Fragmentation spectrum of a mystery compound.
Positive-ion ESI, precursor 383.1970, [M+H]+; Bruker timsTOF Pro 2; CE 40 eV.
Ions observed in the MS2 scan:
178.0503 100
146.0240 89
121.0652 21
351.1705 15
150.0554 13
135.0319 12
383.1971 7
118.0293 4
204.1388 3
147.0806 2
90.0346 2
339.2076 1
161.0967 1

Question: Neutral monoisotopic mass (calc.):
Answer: 382.1893
Question: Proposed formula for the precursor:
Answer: C22H27N2O4+
Question: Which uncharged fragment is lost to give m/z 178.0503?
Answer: C13H19NO
Question: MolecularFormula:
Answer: C22H26N2O4
Question: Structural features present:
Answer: amide, methoxy, carbamate, benzene ring, piperidine
Question: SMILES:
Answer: COC(=O)Nc1cccc(C(=O)N2CCC(Cc3ccc(OC)cc3)CC2)c1
